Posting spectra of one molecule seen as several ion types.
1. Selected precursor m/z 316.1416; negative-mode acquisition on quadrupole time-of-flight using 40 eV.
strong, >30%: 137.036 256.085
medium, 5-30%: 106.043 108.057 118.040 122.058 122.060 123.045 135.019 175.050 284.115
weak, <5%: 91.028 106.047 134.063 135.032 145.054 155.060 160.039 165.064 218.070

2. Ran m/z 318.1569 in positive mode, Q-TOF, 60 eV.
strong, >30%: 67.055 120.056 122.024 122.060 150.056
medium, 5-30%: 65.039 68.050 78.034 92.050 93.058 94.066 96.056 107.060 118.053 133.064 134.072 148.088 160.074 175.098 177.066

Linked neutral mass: 317.1489 from 316.1416 as [M-H]-; 317.1496 from 318.1569 as [M+H]+
Formula	C15H19N5O3
Fragments	from the [M-H]- precursor, 145.054 C7H5N4-; 137.036 C6H5N2O2-; 135.032 C5H3N4O-; 108.057 C5H6N3-; 106.043 C5H4N3-
Smiles	O(C)C1CC(c2ncn[nH]2)N(C(=O)c2coc(C3CCC3)n2)C1
